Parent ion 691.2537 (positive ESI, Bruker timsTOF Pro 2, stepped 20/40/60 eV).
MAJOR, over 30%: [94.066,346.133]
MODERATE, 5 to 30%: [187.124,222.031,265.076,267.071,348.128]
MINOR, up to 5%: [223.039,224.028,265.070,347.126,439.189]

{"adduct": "[2M+H]+", "neutral_mass": "345.1244", "formula": "C18H20ClN3O2", "fragments": "187.124 C12H15N2+; 94.066 C6H8N+", "rdbe": "10", "smiles": "CN(Cc1cccn1C)C(=O)c1cc(N2CCCC2=O)ccc1Cl", "name": "2-chloro-N-methyl-N-[(1-methyl-1H-pyrrol-2-yl)methyl]-5-(2-oxopyrrolidin-1-yl)benzamide"}
